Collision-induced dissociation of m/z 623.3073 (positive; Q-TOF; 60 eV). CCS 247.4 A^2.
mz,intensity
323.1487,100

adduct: [2M+Na]+
neutral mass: 300.1586
formula: C16H20N4O2
fragments: 323.1487 C16H20N4NaO2+
smiles: N#Cc1ccnc(N2CCN(C(=O)CC3CCCO3)CC2)c1
name: 2-{4-[2-(oxolan-2-yl)acetyl]piperazin-1-yl}pyridine-4-carbonitrile
